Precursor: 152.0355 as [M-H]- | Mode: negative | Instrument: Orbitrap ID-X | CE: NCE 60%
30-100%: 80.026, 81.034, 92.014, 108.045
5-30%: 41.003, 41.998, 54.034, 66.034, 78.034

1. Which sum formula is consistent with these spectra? C7H7NO3
2. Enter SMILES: C(=O)(O)c1cccc(=O)n1C
